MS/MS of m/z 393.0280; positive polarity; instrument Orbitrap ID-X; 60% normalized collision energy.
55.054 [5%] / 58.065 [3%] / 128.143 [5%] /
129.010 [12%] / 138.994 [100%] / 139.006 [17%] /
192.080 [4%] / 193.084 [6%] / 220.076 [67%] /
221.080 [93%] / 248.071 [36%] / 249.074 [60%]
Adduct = [M+H]+
Formula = C15H12ClF3N2O3S
Fragments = 138.994 C7H4ClO+
